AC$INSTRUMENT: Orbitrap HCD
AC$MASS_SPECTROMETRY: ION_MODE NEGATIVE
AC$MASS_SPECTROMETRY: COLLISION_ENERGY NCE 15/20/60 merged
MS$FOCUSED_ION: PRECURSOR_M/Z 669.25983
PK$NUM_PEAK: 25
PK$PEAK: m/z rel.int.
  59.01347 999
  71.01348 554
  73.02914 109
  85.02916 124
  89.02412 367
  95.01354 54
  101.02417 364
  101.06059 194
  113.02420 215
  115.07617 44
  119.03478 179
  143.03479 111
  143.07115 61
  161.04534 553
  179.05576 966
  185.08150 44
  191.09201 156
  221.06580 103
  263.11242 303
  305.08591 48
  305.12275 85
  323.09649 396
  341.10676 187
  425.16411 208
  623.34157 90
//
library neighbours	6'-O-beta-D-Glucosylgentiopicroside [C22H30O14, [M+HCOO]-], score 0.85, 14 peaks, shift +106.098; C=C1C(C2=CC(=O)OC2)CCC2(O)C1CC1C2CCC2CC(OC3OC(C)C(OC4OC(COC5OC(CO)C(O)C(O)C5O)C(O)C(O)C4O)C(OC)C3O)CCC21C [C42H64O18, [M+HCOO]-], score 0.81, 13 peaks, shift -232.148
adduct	[M+HCOO]-
formula	C27H44O16
fragments	323.09649 C12H19O10-, 263.11242 C11H19O7-, 179.05576 C6H11O6-, 161.04534 C6H9O5-, 101.02417 C4H5O3-, 89.02412 C3H5O3-, 71.01348 C3H3O2-, 59.01347 C2H3O2-
diagnostic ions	113.02420 = hexuronic-acid or hexose ring fragment, 59.01347 = acetate or sugar cross-ring ion
class	Terpene glycosides
name	Kanokoside D
smiles	C1(O)C(CO)OC(OCC2OC(OCC3=COC(OC(=O)CC(C)C)C4C3CC(O)C4CO)C(O)C(O)C2O)C(O)C1O
main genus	Valeriana
